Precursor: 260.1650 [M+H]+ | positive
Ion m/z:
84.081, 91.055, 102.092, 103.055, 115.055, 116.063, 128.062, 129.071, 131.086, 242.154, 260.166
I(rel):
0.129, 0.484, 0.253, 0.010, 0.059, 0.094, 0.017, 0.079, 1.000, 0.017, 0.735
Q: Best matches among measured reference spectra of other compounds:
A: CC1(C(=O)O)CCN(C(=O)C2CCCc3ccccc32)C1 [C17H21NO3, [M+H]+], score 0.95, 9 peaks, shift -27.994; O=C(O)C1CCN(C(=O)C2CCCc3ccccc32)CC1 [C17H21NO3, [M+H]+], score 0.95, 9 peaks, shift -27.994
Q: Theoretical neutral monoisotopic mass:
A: 259.1572
Q: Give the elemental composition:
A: C16H21NO2
Q: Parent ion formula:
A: C16H22NO2+
Q: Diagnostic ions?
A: 91.055 = benzyl/tropylium, 84.081 = tetrahydropyridinium (piperidine type)
Q: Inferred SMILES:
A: O=C(C1CCCc2ccccc21)N1CCC(O)CC1
Q: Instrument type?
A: Bruker timsTOF Pro 2
Q: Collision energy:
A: stepped 20/40/60 eV
Q: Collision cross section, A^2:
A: 159.2
